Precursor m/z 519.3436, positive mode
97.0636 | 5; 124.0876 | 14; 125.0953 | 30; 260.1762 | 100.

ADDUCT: [2M+H]+
FORMULA: C15H21N3O
PRECURSOR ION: C30H43N6O2+
RDBE: 7
SMILES: n1(CC)c(C)nnc1COc1cc(C)ccc1CC
INSTRUMENT: Bruker timsTOF Pro 2
COLLISION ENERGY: 20/40/60 eV combined
CCS: 232.7
